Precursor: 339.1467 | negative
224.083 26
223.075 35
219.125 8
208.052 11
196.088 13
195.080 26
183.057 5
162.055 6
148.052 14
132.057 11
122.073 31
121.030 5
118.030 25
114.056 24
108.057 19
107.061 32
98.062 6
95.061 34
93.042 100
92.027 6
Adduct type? [M-H]-
Which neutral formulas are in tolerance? C18H20N4O3 (+1.3 ppm), C13H21ClN8O (+3.8 ppm), C13H26FN2O5P (-6.9 ppm); 51 CHNOPSFCl formulas within 10 ppm
What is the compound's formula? C18H20N4O3
Exercise: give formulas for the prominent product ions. 122.073 C6H8N3-, 107.061 C6H7N2-, 95.061 C5H7N2-
In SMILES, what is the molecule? Cc1nccc(CNC(=O)C2CCCN2C(=O)c2ccccc2O)n1
MS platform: Bruker timsTOF Pro 2
Collision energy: 60 eV
CCS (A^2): 182.9
